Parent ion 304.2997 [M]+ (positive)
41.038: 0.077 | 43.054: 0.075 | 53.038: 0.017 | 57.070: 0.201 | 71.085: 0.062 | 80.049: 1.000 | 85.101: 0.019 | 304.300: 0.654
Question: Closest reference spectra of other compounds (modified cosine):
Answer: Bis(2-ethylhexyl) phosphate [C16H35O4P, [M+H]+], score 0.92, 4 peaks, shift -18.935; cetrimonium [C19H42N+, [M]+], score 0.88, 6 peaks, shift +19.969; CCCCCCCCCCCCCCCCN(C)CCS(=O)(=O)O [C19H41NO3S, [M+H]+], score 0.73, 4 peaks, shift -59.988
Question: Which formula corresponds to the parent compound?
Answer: C21H38N+
Question: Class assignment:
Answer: Pyridines and derivatives / Pyridinium derivatives
Question: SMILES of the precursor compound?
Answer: CCCCCCCCCCCCCCCC[n+]1ccccc1
Question: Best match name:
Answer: Cetylpyridinium
Question: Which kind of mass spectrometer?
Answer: Orbitrap ID-X
Question: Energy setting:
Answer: merged NCE 20/45/60
